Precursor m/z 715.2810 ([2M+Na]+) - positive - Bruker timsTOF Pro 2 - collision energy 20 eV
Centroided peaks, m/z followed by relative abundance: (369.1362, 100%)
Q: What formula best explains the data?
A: C17H22N4O2S
